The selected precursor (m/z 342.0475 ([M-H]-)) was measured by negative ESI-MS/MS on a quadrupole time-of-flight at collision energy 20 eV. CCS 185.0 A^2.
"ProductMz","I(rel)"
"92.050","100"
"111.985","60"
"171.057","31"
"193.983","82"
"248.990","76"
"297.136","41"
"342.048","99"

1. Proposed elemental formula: C17H14ClN3OS
2. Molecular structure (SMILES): O=C(Cc1cccnc1)NCc1cnc(-c2ccc(Cl)cc2)s1
